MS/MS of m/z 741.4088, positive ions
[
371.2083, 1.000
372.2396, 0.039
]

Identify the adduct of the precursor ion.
[2M+H]+
Empirical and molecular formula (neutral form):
C20H26N4O3
Instrument:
Bruker timsTOF Pro 2
Which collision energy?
20 eV
Collision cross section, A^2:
266.3
